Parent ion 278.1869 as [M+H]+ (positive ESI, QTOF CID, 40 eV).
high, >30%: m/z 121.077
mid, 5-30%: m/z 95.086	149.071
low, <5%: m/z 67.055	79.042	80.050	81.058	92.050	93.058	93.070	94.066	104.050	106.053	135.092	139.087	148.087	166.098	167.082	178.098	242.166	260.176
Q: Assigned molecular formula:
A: C15H23N3O2
Q: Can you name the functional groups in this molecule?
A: amide, alcohol, pyridine
Q: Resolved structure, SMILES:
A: CN(C)c1ccnc(C(=O)NCC2CCCCC2O)c1
